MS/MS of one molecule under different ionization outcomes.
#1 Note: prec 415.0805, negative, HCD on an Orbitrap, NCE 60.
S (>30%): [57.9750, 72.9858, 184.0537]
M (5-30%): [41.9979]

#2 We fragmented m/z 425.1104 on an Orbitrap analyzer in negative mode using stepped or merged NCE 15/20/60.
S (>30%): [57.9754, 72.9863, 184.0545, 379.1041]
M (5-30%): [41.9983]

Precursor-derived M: 380.1111 from 415.0805 as [M+Cl]-, 380.1122 from 425.1104 as [M+HCOO]-.
Formula	C17H18F2N4O2S
Fragments	from the [M+Cl]- precursor, 41.9979 CNO-
Smiles	O=C(Nc1nnc(C2CCOCC2)s1)NC1CC1c1c(F)cccc1F
